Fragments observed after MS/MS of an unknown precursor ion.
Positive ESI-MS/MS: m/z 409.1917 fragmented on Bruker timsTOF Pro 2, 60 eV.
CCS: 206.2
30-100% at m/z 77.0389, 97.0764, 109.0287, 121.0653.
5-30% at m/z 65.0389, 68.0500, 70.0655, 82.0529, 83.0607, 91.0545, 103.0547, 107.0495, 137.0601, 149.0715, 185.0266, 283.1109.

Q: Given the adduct [M+H]+, what is the neutral mass? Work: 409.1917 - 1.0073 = 408.1844 Da.
Mass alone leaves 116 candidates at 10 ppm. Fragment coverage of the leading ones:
C16H29FN4O5S +0.4 ppm, 100%
C12H28N10O2S2 +1.5 ppm, 100%
C27H24N2O2 +1.6 ppm, 100%
C17H22F2N8O2 +2.6 ppm, 100%
C19H28N4O4S +3.2 ppm, 100%
C19H28N4O4S and C27H24N2O2 explain the fragments about equally well. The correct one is C19H28N4O4S (+3.2 ppm, RDBE 8).
Identify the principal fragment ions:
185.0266 C8H9O3S+, loss of C11H20N4O
149.0715 C8H9N2O+, loss of C11H20N2O3S
121.0653 C8H9O+, loss of C11H20N4O3S
107.0495 C7H7O+, loss of C12H22N4O3S
97.0764 C5H9N2+, loss of C14H20N2O4S
91.0545 C7H7+, loss of C12H22N4O4S
77.0389 C6H5+, loss of C13H24N4O4S; phenyl
Substructures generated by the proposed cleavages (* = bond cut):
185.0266 *S(=O)(=O)c1ccc(OCC)cc1
121.0653 *c1ccc(OCC)cc1
107.0495 *COc1ccc(*)cc1
97.0764 *CN1CCN(*)CC1
Candidate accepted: c1cc(S(=O)(=O)N2CCN(Cc3noc(C(C)(C)C)n3)CC2)ccc1OCC, C19H28N4O4S.
